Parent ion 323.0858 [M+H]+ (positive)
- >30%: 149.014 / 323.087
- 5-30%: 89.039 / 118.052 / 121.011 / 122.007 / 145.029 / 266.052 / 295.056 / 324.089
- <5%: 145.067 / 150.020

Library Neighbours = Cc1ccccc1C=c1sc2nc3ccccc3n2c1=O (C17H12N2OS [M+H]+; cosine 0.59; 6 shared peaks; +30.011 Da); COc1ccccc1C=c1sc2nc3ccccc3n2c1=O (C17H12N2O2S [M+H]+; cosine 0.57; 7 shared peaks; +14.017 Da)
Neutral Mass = 322.0776
Formula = C18H14N2O2S
Neutral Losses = C2H4 (ethylene) to 295.056
Rdbe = 13
Groups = benzene ring; imidazole; thiazole
Smiles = c1(OCC)ccccc1C=c1sc2nc3ccccc3n2c1=O
Name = 4-[(2-ethoxyphenyl)methylidene]-5-thia-2,7-diazatricyclo[6.4.0.0,2,6]dodeca-1(12),6,8,10-tetraen-3-one
Instrument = Bruker timsTOF Pro 2
Collision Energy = stepped 20/40/60 eV
Ccs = 174.1
